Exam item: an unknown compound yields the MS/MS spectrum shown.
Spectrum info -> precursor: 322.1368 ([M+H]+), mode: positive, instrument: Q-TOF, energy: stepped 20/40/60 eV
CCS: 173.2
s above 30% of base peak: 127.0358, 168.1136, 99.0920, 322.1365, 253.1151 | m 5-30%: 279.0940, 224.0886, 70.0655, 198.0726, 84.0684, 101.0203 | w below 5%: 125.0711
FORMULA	C16H17F2N3O2
RDBE	9
SMILES	O=C(Cc1cccc(F)c1F)N1CCN(Cc2ccon2)CC1
